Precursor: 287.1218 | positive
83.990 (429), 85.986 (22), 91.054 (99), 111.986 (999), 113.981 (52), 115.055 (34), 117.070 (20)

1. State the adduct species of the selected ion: [M+H]+
2. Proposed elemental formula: C16H18N2OS
3. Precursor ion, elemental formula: C16H19N2OS+
4. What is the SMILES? CC1CN(C(=O)c2cscn2)CCC1c1ccccc1
5. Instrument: Bruker timsTOF Pro 2
6. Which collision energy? 60 eV
7. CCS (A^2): 163.9
